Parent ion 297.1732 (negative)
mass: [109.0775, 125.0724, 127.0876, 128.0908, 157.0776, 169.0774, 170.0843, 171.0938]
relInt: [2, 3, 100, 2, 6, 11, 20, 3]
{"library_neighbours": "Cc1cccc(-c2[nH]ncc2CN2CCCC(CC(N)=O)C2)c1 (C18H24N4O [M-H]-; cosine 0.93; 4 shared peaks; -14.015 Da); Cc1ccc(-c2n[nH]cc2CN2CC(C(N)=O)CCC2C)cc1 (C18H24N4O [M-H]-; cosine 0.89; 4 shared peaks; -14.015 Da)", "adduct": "[M-H]-", "formula": "C17H22N4O", "groups": "amide; tertiary amine; benzene ring; pyrrolidine; pyrazole", "smiles": "Cc1cccc(-c2[nH]ncc2CN2CCC(CC(N)=O)C2)c1", "instrument": "Bruker timsTOF Pro 2", "collision_energy": "40 eV", "ccs": "171.1"}
